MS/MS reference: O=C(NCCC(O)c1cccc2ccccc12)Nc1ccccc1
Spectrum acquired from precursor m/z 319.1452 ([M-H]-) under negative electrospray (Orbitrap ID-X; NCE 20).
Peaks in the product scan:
n,peak_mz,rel. int.,Ion
1,41.998,45,CNO-
2,44.014,43,CH2NO-
3,92.050,12,C6H6N-
4,169.065,100,
5,226.086,13,C14H12NO2-
